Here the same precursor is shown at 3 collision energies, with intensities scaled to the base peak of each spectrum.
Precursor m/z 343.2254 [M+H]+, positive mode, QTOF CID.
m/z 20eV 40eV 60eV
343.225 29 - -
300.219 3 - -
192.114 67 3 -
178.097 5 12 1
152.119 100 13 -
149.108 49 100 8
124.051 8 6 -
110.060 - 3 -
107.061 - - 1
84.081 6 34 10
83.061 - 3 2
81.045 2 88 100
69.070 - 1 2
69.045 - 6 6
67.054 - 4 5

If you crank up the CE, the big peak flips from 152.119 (C8H14N3+) to 81.045 (C4H5N2+).
Question: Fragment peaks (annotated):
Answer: 192.114 C10H14N3O+; 178.097 C9H12N3O+; 152.119 C8H14N3+; 149.108 C9H13N2+; 84.081 C5H10N+; 81.045 C4H5N2+
Question: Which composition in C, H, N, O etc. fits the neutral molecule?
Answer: C18H26N6O
Question: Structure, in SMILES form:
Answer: O=C(NCc1ccn(C2CCCC2)n1)N1CCC(n2cccn2)CC1
